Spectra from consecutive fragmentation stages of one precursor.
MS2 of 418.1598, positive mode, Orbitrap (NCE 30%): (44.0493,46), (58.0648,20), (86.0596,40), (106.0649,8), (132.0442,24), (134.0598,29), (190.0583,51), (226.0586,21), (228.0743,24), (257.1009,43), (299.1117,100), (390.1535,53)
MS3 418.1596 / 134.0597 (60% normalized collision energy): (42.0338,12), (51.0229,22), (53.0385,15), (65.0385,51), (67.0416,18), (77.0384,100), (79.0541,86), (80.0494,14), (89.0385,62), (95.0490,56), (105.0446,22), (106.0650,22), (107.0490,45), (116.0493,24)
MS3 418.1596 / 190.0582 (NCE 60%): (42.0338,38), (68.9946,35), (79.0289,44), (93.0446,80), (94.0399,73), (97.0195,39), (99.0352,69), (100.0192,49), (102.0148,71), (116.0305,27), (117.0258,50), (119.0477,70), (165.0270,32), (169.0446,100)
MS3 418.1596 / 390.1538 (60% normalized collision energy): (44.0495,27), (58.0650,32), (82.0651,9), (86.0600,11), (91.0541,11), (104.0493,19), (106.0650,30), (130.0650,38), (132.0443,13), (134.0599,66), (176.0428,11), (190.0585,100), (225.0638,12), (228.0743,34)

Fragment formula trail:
C19H19F3N7O+, minus C11H11F3N6 gives C8H8NO+
C19H19F3N7O+, minus C12H12N4O gives C7H7F3N3+
C19H19F3N7O+, minus N2 gives C19H19F3N5O+
1. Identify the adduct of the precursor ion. [M+H]+
2. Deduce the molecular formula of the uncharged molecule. C19H18F3N7O
3. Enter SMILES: O=C(Cn1nnc2ccccc21)N1CC2CN(c3nccc(C(F)(F)F)n3)CC2C1
